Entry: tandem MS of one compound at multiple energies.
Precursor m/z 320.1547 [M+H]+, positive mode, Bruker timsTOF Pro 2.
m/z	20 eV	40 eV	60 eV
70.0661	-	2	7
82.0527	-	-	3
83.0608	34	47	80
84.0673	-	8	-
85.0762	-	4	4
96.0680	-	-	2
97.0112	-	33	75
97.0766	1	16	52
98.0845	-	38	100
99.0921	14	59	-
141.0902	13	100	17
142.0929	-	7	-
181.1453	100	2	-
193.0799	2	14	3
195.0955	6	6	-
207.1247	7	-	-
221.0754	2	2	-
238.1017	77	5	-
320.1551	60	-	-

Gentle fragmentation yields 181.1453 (C9H17N4+) as the main ion, while stronger fragmentation makes 98.0845 (C5H10N2+) the main ion.
FRAGMENTS	238.1017 C11H16N3OS+, 193.0799 C10H13N2S+, 181.1453 C9H17N4+, 141.0902 C6H11N3O+, 99.0921 C5H11N2+, 98.0845 C5H10N2+, 97.0766 C5H9N2+, 97.0112 C5H5S+
FORMULA	C15H21N5OS
SMILES	N1(C(=O)NCc2ccsc2)CCN(C)C(c2nccn2C)C1
